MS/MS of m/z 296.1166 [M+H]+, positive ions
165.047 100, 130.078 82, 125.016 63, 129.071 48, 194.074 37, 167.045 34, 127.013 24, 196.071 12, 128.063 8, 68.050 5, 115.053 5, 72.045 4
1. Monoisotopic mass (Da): 295.1088
2. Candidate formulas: C7H18ClN9S (-0.4 ppm), C14H18ClN3O2 (+1.9 ppm), C12H17N5O2S (-3.3 ppm), C7H14F5N5O2 (+8.7 ppm), C17H14FN3O (-9.4 ppm); 31 CHNOPSFCl formulas within 10 ppm
3. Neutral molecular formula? C14H18ClN3O2
4. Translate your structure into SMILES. NC(=O)NC(=O)CCN1CCCC1c1ccc(Cl)cc1
5. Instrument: Bruker timsTOF Pro 2
6. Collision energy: 40 eV
7. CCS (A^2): 166.3
